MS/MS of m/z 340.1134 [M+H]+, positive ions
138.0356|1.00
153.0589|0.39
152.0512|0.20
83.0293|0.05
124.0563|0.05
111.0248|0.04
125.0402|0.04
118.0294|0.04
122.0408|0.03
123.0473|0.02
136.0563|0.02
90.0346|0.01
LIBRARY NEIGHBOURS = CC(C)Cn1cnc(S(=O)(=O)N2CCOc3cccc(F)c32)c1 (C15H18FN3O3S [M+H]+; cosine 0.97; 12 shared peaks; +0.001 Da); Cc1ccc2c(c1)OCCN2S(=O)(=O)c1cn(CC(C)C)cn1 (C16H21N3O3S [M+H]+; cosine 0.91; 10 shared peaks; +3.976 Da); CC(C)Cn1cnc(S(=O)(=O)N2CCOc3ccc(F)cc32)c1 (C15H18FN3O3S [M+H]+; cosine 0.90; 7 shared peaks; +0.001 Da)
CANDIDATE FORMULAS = C16H22NO3PS (+1.0 ppm), C15H18FN3O3S (+2.5 ppm), C12H22ClF4NOS (+4.3 ppm), C11H18FN3O8 (-4.9 ppm); 74 CHNOPSFCl formulas within 10 ppm
FORMULA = C15H18FN3O3S
FRAGMENTS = 152.0512 C8H7FNO+; 138.0356 C7H5FNO+; 125.0402 C7H6FO+; 124.0563 C7H7FN+; 122.0408 C7H5FN+; 111.0248 C6H4FO+; 83.0293 C5H4F+
SMILES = CCC(C)n1cnc(S(=O)(=O)N2CCOc3cccc(F)c32)c1
INSTRUMENT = Bruker timsTOF Pro 2
COLLISION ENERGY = 60 eV
CCS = 175.6
